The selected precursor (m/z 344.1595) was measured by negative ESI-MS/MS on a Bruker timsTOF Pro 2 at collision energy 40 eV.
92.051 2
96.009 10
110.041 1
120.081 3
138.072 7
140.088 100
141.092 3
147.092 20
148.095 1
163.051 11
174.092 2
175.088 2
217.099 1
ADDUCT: [M-H]-
FORMULA: C16H22F3N3O2
SMILES: C1CCC(CC(F)(F)F)C(NC(=O)CCc2nc(C3CC3)no2)C1
